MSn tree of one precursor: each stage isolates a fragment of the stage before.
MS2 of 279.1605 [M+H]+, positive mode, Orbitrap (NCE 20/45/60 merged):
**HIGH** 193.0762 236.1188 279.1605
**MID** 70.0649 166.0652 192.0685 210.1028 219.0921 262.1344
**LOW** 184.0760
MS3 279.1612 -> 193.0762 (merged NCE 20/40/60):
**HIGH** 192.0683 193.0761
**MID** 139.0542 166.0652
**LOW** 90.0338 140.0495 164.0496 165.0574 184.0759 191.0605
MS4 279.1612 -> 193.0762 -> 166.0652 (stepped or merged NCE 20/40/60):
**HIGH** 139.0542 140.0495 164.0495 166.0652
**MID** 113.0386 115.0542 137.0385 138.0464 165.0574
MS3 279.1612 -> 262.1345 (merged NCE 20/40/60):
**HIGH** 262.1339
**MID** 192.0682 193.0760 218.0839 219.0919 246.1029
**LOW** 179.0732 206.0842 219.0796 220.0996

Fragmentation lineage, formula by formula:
C17H19N4+ -(C4H10N2)-> C13H9N2+ -(CHN)-> C12H8N+
C17H19N4+ -(H3N)-> C17H16N3+
- Elemental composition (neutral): C17H18N4
- Structure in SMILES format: c1ccc2c(c1)N=C(N1CCNCC1)c1ccccc1N2
- Which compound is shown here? DREADD agonist 21
